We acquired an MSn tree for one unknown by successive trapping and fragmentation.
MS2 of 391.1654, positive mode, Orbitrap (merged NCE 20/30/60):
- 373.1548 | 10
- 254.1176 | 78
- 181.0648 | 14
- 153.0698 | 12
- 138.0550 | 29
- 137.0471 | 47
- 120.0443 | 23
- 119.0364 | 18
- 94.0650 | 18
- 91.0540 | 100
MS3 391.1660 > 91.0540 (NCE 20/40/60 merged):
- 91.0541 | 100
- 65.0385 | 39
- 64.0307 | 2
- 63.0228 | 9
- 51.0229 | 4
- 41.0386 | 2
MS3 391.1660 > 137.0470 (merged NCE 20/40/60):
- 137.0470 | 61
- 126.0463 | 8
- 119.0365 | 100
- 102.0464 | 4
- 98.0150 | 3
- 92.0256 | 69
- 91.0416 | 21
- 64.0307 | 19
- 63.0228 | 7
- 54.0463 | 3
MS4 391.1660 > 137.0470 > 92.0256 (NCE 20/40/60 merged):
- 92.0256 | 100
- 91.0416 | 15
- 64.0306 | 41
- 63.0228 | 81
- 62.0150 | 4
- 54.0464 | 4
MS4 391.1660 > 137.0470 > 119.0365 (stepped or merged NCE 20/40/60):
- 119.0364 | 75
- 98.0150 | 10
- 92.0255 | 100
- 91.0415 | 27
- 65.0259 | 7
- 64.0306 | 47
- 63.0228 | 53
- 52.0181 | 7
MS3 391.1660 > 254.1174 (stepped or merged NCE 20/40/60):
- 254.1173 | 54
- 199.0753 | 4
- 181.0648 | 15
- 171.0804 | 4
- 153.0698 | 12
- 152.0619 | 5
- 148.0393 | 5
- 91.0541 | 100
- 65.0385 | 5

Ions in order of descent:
C23H23N2O4+ -(C16H16N2O4)-> C7H7+
C23H23N2O4+ -(C16H16NO2)-> C7H7NO2+ -(CH3NO)-> C6H4O+
C23H23N2O4+ -(C16H16NO2)-> C7H7NO2+ -(H2O)-> C7H5NO+
C23H23N2O4+ -(C7H7NO2)-> C16H16NO2+
{"adduct": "[M+H]+", "formula": "C23H22N2O4", "smiles": "CCOc1cc(C=NNc2ccccc2C(=O)O)ccc1OCc1ccccc1"}
